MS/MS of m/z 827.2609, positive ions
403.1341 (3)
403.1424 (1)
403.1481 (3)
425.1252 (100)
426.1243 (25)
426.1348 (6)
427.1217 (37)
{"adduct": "[2M+Na]+", "formula": "C21H23ClN2O4", "precursor_ion": "C42H46Cl2N4NaO8+", "instrument": "Bruker timsTOF Pro 2", "collision_energy": "20 eV", "ccs": "272.3"}
